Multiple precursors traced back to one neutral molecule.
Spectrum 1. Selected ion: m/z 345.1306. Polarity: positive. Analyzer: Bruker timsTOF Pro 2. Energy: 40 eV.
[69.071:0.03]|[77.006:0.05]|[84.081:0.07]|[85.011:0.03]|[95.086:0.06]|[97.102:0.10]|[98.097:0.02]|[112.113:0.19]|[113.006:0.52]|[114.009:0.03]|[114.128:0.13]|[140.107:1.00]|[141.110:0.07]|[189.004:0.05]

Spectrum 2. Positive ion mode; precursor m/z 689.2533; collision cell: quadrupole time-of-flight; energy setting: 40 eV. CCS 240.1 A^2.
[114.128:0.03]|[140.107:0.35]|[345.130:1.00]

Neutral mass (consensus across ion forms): 344.1233 from 345.1306 as [M+H]+; 344.1230 from 689.2533 as [2M+H]+
Formula: C15H24N2O3S2
Fragments: from the [2M+H]+ precursor, 345.130 C15H25N2O3S2+, 140.107 C8H14NO+, 114.128 C7H16N+
Smiles: c1(CNC(=O)N2CCCCCC2C)ccc(S(=O)(=O)CC)s1
